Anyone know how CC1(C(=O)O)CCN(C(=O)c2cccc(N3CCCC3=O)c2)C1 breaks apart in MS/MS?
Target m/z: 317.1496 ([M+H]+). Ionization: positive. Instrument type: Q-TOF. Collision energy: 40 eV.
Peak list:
(115.0546,4) (117.0659,8) (132.0452,6) (132.0811,5) (160.0762,81) (188.0711,100)
Ion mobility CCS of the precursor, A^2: 175.7
